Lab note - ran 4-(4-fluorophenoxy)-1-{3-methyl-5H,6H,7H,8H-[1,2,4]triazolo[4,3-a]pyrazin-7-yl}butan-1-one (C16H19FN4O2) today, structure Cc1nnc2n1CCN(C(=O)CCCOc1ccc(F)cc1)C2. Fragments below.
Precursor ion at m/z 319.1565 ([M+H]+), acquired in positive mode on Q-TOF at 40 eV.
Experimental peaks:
# m/z|Abundance
84.0565|5.5
95.0301|2.2
96.0564|41.5
110.0720|7.3
111.0765|3.8
111.0923|6.4
112.0769|5.1
122.0720|6.7
124.0763|3.4
125.0403|17.2
137.0829|85.4
139.0987|100.0
165.0780|6.0
179.1184|3.7
207.1246|11.1
319.1564|12.6
